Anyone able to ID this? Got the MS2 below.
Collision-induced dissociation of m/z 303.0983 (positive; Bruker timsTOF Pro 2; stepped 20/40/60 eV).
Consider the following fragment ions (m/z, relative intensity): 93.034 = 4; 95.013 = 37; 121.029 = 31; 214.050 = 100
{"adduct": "[M+H]+", "formula": "C15H14N2O5", "smiles": "O=C(O)CCNC(=O)c1ccc(NC(=O)c2ccco2)cc1"}
